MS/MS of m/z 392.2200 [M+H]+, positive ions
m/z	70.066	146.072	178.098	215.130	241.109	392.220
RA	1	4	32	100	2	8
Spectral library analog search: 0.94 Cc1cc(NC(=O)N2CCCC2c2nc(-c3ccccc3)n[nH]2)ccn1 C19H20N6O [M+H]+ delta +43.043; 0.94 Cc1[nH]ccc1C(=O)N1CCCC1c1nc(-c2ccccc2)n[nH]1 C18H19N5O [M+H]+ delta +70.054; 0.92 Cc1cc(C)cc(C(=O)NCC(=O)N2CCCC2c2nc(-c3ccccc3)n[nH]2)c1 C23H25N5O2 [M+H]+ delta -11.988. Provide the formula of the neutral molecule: C21H25N7O. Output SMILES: CC(C)(C)c1ncc(NC(=O)N2CCCC2c2nc(-c3ccccc3)n[nH]2)cn1. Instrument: Bruker timsTOF Pro 2. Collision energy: 20 eV. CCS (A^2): 203.2.
